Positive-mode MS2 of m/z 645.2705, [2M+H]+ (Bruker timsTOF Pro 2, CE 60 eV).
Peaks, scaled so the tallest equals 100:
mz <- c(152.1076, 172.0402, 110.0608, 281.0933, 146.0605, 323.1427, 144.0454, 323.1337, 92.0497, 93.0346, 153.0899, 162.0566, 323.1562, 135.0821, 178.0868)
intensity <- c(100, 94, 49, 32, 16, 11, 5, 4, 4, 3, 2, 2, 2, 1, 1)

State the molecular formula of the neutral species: C19H18N2O3
Proposed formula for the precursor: C38H37N4O6+
MS2 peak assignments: 172.0402 C10H6NO2+; 152.1076 C9H14NO+; 110.0608 C6H8NO+
Which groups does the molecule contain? amide, benzene ring, pyridine
Candidate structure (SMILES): c1(=O)[nH]cc(C(=O)Nc2cccc(OCCC)c2)c2ccccc12
Identity: 1-oxo-N-(3-propoxyphenyl)-1,2-dihydroisoquinoline-4-carboxamide
